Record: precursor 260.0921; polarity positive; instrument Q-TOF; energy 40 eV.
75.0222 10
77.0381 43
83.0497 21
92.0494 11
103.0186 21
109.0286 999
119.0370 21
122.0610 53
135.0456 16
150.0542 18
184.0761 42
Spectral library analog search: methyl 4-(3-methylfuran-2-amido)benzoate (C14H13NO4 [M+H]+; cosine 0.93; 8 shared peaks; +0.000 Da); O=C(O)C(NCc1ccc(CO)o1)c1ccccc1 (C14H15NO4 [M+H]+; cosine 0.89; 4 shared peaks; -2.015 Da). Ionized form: [M+H]+. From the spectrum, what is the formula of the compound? C14H13NO4. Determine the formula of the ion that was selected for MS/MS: C14H14NO4+. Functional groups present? ester, amide, methoxy, benzene ring, furan. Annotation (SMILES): COC(=O)c1ccc(NC(=O)c2ccc(C)o2)cc1.
